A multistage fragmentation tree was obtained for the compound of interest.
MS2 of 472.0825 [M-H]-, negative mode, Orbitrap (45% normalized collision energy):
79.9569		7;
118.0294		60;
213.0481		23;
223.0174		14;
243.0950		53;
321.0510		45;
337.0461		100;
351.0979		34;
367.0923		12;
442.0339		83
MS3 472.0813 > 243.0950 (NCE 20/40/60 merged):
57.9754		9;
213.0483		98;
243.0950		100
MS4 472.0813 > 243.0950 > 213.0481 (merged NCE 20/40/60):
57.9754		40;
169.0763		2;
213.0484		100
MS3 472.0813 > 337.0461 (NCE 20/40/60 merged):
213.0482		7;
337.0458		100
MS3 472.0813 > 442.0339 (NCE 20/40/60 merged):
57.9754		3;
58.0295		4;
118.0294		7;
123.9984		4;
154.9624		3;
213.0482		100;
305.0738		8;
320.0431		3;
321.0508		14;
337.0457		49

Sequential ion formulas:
C22H22N3O3S3- -(C2H6)-> C20H16N3O3S3-
- Molecular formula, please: C22H23N3O3S3
- Suggested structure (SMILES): CC(=O)NS(=O)(=O)c1ccc(N=c2ssc3c2-c2cc(C)ccc2N(C)C3(C)C)cc1
